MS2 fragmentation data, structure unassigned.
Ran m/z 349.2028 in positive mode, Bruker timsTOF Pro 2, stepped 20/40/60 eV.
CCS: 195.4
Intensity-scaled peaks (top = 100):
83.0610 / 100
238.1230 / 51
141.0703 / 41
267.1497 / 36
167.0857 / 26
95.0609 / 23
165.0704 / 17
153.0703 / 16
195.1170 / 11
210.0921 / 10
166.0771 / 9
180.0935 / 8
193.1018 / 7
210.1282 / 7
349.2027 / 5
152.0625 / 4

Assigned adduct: [M+H]+. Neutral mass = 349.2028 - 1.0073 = 348.1955 Da.
35 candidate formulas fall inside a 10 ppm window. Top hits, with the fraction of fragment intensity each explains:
C21H24N4O +1.5 ppm, 70%
C9H27F2N8O2P -2.1 ppm, 43%
C11H22F2N10O +2.6 ppm, 59%
C14H21FN10 +5.9 ppm, 44%
Best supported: C21H24N4O, mass error +1.5 ppm, RDBE 12.
MS2 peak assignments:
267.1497 C17H19N2O+, loss of C4H6N2
238.1230 C16H16NO+, loss of C5H9N3
195.1170 C15H15+, loss of C6H10N4O
167.0857 C13H11+, loss of C8H14N4O
165.0704 C13H9+, loss of C8H16N4O
153.0703 C12H9+, loss of C9H16N4O
141.0703 C11H9+, loss of C10H16N4O
95.0609 C5H7N2+, loss of C16H18N2O
83.0610 C4H7N2+, loss of C17H18N2O
Explained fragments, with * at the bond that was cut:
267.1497 *CNC(=O)N1CCC(c2cccc3ccccc23)CC1
238.1230 *C(=O)N1CCC(c2cccc3ccccc23)CC1
195.1170 *CCC(CC*)c1cccc2ccccc12
141.0703 *C(*)c1cccc2ccccc12
Structure: Cc1n[nH]cc1CNC(=O)N1CCC(c2cccc3ccccc23)CC1 (C21H24N4O).
